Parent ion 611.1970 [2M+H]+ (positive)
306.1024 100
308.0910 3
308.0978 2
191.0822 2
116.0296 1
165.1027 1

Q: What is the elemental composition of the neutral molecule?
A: C13H15N5O2S
Q: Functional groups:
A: amide, urea, benzene ring
Q: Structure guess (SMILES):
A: CNC(=O)c1cccc(CNC(=O)Nc2nnc(C)s2)c1
Q: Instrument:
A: Bruker timsTOF Pro 2
Q: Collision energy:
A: 20 eV
Q: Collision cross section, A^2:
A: 242.4
